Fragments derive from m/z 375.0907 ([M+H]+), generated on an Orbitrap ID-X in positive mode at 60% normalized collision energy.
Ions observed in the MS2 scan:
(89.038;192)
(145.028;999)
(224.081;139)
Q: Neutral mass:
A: 374.0837
Q: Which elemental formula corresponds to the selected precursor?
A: C20H15N4O2S+
Q: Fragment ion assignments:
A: 224.081 C13H10N3O+; 145.028 C9H5O2+; 89.038 C7H5+
Q: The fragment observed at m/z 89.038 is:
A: C7H5+
Q: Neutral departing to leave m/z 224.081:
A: C7H5NOS
Q: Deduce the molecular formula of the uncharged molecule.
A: C20H14N4O2S
Q: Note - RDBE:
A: 16
Q: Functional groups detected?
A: amide, benzene ring, furan, pyrazole, thiazole
Q: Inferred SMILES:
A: Cc1cc(NC(=O)c2cc3ccccc3o2)n(-c2nc3ccccc3s2)n1
